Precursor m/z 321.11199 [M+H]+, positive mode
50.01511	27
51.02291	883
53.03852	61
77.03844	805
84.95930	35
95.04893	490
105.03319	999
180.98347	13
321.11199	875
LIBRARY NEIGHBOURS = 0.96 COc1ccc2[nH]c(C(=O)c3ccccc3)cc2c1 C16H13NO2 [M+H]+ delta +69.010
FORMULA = C20H16O4
PRECURSOR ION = C20H17O4+
RDBE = 13
CLASS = Phenylpropanoids and polyketides / Coumarins and derivatives
SMILES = O=C(Oc1ccc2c3c(c(=O)oc2c1)CCCC3)c1ccccc1
INSTRUMENT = Orbitrap ID-X, MSn scans merged into one pseudo-MS2
COLLISION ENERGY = stepped or merged NCE 20/40/45/60
